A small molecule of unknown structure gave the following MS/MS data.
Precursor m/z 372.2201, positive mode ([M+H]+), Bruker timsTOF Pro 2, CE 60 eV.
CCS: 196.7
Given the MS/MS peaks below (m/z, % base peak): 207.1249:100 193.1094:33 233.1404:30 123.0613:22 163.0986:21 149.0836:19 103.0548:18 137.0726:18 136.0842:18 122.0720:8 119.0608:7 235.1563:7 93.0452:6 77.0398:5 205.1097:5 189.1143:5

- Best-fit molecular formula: C20H26FN5O
- 2D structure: Fc1ccccc1CCN1CCN(c2cc(N3CCOCC3)ncn2)CC1
